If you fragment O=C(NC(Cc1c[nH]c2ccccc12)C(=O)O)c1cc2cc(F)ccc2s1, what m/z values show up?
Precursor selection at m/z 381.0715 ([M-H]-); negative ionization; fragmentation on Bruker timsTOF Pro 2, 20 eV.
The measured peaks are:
- intense (over 30%): 185.0720 [C11H9N2O-] 337.0831 [C19H14FN2OS-] 381.0725 [C20H14FN2O3S-]
- moderate (5 to 30%): 151.0022 [C8H4FS-] 208.0242 [C10H7FNOS-] 229.0619 [C12H9N2O3-] 252.0138 [C11H7FNO3S-]
- faint (up to 5%): 207.0161 [C10H6FNOS-]
Collision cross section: 190.3
